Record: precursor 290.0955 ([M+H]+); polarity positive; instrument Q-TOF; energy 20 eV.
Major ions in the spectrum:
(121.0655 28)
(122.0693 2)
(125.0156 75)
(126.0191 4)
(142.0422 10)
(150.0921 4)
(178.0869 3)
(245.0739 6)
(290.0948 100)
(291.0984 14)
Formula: C16H16ClNO2
Groups: amide; methoxy; benzene ring; aryl chloride
Smiles: COc1ccc(CC(=O)NCc2cccc(Cl)c2)cc1
